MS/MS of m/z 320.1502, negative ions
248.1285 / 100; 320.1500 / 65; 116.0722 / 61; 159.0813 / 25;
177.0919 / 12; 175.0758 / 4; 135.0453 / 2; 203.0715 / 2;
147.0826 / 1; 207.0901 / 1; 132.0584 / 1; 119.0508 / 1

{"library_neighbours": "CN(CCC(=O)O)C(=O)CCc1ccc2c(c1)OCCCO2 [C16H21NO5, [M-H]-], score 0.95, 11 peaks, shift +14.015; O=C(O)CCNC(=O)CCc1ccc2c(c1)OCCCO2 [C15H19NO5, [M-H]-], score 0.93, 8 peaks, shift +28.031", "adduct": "[M-H]-", "neutral_mass": "321.1576", "candidate_formulas": "C15H25F2NO2S (+0.2 ppm), C17H23NO5 (-0.5 ppm), C12H23F4NO4 (+3.6 ppm), C18H24FNOS (+3.8 ppm), C14H24FNO6 (-4.0 ppm); 27 CHNOPSFCl formulas within 10 ppm", "formula": "C17H23NO5", "fragments": "248.1285 C14H18NO3-; 159.0813 C11H11O-; 116.0722 C5H10NO2-", "groups": "carboxylic acid, amide, benzene ring", "smiles": "C(Cc1ccc2c(c1)OCCCO2)C(=O)N(CC)CCC(=O)O", "instrument": "Bruker timsTOF Pro 2", "collision_energy": "20/40/60 eV combined", "ccs": "182.7"}
